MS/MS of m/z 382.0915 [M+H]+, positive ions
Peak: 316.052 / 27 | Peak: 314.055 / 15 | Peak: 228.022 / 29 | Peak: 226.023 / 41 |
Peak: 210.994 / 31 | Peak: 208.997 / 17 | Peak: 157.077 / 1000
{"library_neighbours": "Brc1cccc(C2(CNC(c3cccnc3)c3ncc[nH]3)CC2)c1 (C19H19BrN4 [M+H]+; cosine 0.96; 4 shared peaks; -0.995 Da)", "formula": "C20H20BrN3", "precursor_ion": "C20H21BrN3+", "fragments": "226.023 C10H13BrN+; 157.077 C10H9N2+", "smiles": "c1ccccc1C(NCC1(c2cccc(Br)c2)CC1)c1ncc[nH]1", "instrument": "Bruker timsTOF Pro 2", "collision_energy": "20 eV", "ccs": "182.8"}
